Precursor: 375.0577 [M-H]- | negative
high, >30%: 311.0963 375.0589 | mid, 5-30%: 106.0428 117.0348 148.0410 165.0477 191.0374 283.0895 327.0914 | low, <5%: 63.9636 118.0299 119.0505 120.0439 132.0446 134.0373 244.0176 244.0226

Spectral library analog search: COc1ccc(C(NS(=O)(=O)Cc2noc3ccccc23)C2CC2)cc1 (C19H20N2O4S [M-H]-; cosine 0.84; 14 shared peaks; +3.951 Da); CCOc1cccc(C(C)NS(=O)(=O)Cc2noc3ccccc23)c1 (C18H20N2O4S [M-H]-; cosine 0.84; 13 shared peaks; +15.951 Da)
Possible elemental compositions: C18H17ClN2O3S (+0.4 ppm), C16H19ClF2N2S2 (+0.9 ppm), C14H16O12 (+2.1 ppm); 175 CHNOPSFCl formulas within 10 ppm
Formula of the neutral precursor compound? C18H17ClN2O3S
Candidate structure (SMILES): c1(CS(=O)(=O)NC(c2ccc(Cl)cc2)C2CC2)noc2ccccc12
MS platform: Bruker timsTOF Pro 2
Which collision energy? 20 eV
CCS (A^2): 181.6
